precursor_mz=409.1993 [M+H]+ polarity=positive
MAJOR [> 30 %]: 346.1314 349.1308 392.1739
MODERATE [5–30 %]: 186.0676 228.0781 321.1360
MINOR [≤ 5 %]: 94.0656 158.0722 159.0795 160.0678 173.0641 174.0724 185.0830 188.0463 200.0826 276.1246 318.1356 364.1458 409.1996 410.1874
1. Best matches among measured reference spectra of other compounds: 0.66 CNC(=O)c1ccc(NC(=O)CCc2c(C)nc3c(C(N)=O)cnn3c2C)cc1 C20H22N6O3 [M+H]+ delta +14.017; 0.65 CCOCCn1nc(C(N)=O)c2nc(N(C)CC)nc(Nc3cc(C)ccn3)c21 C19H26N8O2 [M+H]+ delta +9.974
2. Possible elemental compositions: C20H32Cl2F2N2 (+2.4 ppm), C21H24N6O3 (+2.5 ppm), C22H33O3PS (+7.9 ppm); 110 CHNOPSFCl formulas within 10 ppm
3. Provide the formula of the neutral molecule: C21H24N6O3
4. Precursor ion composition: C21H25N6O3+
5. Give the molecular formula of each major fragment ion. 392.1739 C21H22N5O3+; 349.1308 C19H17N4O3+; 346.1314 C19H16N5O2+; 228.0781 C12H10N3O2+; 186.0676 C10H8N3O+
6. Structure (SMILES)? CCNC(=O)c1cccc(NC(=O)CCc2c(C)nc3c(C(N)=O)cnn3c2C)c1
7. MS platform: Bruker timsTOF Pro 2
8. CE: stepped 20/40/60 eV
9. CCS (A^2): 184.5
